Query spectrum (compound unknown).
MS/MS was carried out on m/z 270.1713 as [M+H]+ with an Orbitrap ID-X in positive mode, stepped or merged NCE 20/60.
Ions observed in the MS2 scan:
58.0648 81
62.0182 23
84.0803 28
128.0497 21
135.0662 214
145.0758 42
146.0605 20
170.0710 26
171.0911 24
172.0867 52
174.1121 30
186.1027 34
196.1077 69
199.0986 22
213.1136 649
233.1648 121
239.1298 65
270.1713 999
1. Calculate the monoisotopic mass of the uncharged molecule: 269.1640
2. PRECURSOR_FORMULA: C15H20N5+
3. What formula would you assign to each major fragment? 213.1136 C12H13N4+, 135.0662 C6H7N4+, 58.0648 C3H8N+
4. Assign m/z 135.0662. C6H7N4+
5. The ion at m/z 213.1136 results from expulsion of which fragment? C3H7N
6. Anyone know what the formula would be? C15H19N5
7. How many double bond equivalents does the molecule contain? 9
8. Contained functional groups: tertiary amine; aniline nitrogen; benzene ring; piperazine; pyrimidine
9. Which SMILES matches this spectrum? CN1CCN(c2cc(-c3ccccc3)nc(N)n2)CC1
